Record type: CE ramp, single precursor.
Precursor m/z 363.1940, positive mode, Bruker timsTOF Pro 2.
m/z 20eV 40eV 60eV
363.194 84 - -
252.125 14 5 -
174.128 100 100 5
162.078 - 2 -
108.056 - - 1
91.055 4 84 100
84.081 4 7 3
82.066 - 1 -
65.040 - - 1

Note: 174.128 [C12H16N+] is the top peak at low CE, replaced by 91.055 [C7H7+] once the energy is high.
adduct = [M+H]+
fragments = 174.128 C12H16N+, 91.055 C7H7+
formula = C20H22N6O
smiles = N(C(=O)C1CCCCN1Cc1ccccc1)c1cnn(-c2ncccn2)c1
